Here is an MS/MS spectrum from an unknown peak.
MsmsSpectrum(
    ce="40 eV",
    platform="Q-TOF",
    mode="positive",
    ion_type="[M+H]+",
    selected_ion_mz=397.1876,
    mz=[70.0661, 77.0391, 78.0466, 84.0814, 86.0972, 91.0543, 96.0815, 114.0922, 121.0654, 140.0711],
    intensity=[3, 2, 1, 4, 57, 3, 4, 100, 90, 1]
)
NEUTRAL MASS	396.1798
PRECURSOR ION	C21H25N4O4+
FRAGMENTS	121.0654 C8H9O+; 114.0922 C6H12NO+; 96.0815 C6H10N+; 86.0972 C5H12N+; 84.0814 C5H10N+
DIAGNOSTIC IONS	121.0654 = methoxybenzyl; 91.0543 = benzyl/tropylium; 77.0391 = phenyl
FORMULA	C21H24N4O4
RDBE	12
GROUPS	methoxy, tertiary amine, benzene ring, pyridine, morpholine
SMILES	COc1ccc(COc2ccc(-c3noc(C4CN(C)CC(C)O4)n3)cn2)cc1
